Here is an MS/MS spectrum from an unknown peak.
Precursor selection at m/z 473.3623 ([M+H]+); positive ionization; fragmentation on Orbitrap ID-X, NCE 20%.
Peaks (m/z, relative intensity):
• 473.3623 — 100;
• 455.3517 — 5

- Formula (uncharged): C30H48O4
- Write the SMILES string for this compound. C1CC(O)C(C)(C)C2=CC(=O)C3C(C)(CCC4(C)C(C(C)C(O)C=CC(C)(C)O)CCC34C)C12
